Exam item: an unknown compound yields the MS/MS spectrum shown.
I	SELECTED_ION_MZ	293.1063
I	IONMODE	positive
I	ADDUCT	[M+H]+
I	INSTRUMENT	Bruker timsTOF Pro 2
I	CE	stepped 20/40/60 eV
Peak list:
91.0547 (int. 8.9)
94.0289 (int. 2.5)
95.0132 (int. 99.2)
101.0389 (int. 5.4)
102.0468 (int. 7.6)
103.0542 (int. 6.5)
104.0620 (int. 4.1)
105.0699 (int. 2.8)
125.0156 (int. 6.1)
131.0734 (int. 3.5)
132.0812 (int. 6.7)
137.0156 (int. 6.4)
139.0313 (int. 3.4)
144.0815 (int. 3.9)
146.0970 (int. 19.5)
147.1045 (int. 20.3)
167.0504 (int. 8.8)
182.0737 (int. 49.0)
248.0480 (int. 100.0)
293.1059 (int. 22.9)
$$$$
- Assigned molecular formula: C15H17ClN2O2
- Functional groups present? amide; tertiary amine; benzene ring; furan; aryl chloride
- Molecular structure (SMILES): CN(C)CC(NC(=O)c1ccoc1)c1ccc(Cl)cc1
- Best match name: N-[1-(4-chlorophenyl)-2-(dimethylamino)ethyl]furan-3-carboxamide
